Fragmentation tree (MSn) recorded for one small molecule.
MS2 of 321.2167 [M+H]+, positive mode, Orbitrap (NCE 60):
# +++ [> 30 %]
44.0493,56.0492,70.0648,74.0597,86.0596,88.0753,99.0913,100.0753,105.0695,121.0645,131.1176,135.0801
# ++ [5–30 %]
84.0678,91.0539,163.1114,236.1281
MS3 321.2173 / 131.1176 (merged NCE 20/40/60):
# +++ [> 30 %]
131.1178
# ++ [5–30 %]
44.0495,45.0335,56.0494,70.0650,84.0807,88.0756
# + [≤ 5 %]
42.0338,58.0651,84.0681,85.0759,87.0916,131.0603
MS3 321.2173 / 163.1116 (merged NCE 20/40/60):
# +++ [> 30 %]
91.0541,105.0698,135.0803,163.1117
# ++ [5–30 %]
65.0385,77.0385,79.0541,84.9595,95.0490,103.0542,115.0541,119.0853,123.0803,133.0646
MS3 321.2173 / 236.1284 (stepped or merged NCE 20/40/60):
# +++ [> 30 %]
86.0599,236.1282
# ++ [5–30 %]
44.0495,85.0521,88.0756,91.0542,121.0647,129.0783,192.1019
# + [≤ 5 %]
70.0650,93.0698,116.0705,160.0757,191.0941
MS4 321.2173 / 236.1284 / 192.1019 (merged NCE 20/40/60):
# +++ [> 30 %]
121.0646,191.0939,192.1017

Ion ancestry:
C18H29N2O3+, minus C12H14O2 gives C6H15N2O+
C18H29N2O3+, minus C7H14N2O2 gives C11H15O+
Question: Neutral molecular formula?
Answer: C18H28N2O3
Question: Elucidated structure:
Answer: Cc1ccc(C(C)C)c(OCC(=O)N2CCN(CCO)CC2)c1
